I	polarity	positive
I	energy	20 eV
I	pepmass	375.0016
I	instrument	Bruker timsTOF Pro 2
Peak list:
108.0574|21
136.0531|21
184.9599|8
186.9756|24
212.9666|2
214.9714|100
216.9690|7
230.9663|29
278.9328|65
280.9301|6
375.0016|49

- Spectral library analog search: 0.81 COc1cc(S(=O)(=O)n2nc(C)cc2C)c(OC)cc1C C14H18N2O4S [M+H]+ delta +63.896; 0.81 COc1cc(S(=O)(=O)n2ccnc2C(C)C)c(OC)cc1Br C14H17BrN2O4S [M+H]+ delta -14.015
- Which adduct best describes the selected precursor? [M+H]+
- Provide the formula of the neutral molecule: C13H15BrN2O4S
- SMILES: c1c(Br)c(OC)cc(S(=O)(=O)n2nc(C)cc2C)c1OC
